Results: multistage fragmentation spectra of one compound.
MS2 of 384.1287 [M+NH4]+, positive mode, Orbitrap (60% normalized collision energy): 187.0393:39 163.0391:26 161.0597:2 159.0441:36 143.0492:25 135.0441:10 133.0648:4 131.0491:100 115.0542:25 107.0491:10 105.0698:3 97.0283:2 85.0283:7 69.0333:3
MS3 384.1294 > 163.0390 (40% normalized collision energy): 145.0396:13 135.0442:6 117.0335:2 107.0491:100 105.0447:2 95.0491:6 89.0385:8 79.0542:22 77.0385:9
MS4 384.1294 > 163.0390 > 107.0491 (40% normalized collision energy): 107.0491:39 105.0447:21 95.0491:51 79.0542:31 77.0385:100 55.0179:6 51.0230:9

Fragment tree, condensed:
C17H22NO9+ -(C8H15NO6)-> C9H7O3+ -(C2O2)-> C7H7O+
{"formula": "C17H18O9", "smiles": "O=C(O)C=Cc1ccc2occc2c1OC1OC(CO)C(O)C(O)C1O"}
